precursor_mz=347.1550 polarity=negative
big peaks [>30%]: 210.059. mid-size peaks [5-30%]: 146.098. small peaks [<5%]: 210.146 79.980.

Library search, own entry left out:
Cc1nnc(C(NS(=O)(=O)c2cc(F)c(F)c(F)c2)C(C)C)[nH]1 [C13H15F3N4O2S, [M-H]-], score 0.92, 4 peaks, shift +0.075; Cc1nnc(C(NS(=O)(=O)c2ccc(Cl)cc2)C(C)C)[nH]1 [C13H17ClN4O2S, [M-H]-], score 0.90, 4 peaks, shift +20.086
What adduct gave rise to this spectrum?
[M-H]-
Give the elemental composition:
C17H24N4O2S
Peak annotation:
210.059 C10H12NO2S-
Count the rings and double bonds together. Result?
8
SMILES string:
Cc1nnc(C(NS(=O)(=O)c2ccc3c(c2)CCCC3)C(C)C)[nH]1
Proposed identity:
N-[2-methyl-1-(5-methyl-4H-1,2,4-triazol-3-yl)propyl]-5,6,7,8-tetrahydronaphthalene-2-sulfonamide
Instrument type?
Bruker timsTOF Pro 2
Which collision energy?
40 eV
Collision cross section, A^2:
179.8
